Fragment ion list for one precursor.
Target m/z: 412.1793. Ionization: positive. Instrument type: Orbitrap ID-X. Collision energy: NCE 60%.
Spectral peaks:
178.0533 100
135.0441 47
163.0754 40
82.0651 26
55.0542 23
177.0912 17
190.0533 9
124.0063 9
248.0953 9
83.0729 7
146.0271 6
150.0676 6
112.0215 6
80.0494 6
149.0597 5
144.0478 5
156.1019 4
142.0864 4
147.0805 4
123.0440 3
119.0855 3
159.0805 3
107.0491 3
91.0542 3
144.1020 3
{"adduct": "[M+H]+", "formula": "C20H29NO6S", "rdbe": "7", "smiles": "COC(=O)C1CCN(S(=O)(=O)CCCOc2cccc3c2OC(C)(C)C3)CC1"}
